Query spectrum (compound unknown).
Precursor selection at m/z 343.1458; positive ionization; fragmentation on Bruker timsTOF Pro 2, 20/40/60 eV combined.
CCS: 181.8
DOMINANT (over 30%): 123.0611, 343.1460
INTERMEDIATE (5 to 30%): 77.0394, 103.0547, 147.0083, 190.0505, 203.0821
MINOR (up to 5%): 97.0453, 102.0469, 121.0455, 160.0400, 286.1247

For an [M+H]+ ion, the uncharged species has mass 343.1458 - 1.0073 = 342.1385 Da.
Elemental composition C19H19FN2O3 (+1.6 ppm, RDBE 11), picked from 65 formulas within 10 ppm.
Identify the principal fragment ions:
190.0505 C10H8NO3+, loss of C9H12FN
147.0083 C8H3O3+, loss of C11H17FN2
123.0611 C8H8F+, loss of C11H12N2O3
103.0547 C8H7+, loss of C11H13FN2O3
Which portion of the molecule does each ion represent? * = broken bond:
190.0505 *C(=O)c1ccc2c(c1)C(=O)NCCO2
123.0611 *Cc1cc(C)ccc1F
103.0547 *Cc1cc(C)ccc1*
The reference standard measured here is N-[(2-fluoro-5-methylphenyl)methyl]-N-methyl-5-oxo-2,3,4,5-tetrahydro-1,4-benzoxazepine-7-carboxamide, C19H19FN2O3, Cc1ccc(F)c(CN(C)C(=O)c2ccc3c(c2)C(=O)NCCO3)c1.
